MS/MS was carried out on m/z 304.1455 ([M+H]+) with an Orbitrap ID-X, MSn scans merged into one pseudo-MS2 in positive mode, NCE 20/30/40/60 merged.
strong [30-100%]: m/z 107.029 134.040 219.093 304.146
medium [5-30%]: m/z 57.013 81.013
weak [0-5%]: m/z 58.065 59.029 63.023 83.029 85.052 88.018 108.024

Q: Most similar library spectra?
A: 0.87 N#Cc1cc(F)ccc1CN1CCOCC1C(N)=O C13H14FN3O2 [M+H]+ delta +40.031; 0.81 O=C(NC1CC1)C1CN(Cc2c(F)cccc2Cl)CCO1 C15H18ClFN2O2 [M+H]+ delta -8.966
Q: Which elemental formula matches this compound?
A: C16H18FN3O2
Q: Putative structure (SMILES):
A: N#Cc1ccc(CN2CCOC(C(=O)NC3CC3)C2)c(F)c1
